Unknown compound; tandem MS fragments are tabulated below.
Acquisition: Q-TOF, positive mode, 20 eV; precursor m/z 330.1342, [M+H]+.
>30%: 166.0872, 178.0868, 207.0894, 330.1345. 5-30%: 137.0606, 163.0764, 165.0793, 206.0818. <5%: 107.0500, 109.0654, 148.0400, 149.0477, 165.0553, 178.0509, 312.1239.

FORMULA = C18H19NO5
SMILES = COc1ccc(OCC(=O)Nc2ccc3c(c2)OCCCO3)cc1
